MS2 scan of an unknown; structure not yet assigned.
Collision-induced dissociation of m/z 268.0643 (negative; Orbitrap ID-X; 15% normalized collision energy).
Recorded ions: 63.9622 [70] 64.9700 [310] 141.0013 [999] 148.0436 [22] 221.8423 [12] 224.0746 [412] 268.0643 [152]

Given [M-H]-, one obtains M = 268.0643 + 1.0073 = 269.0716 Da.
Against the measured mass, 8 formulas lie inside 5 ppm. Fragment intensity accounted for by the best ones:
C7H16ClN5O2S +0.9 ppm, 77%
C13H8FN5O +1.1 ppm, 1%
C15H12ClN3 -1.5 ppm, 0%
C12H15NO4S -2.2 ppm, 99%
C10H9F2N5O2 -3.2 ppm, 24%
C12H15NO4S (-2.2 ppm, RDBE 6) gives the best fit to the product ions.
Can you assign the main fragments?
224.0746 C11H14NO2S-, loss of carbon dioxide (CO2)
141.0013 C6H5O2S-, loss of C6H9NO2
64.9700 HO2S-, loss of C12H13NO2
63.9622 O2S-, loss of C12H14NO2
Answer: C12H15NO4S, O=C(O)c1ccccc1S(=O)(=O)N1CCCCC1
